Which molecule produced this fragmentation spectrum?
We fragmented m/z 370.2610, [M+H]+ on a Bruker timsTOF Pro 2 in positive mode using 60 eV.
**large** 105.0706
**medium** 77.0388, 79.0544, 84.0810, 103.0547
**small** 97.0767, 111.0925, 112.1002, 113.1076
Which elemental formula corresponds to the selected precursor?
C21H32N5O+
Formula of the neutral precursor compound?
C21H31N5O
Output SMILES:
Cc1cccc(CN2CCN(C(C)C(=O)Nc3ccnn3C(C)C)CC2)c1
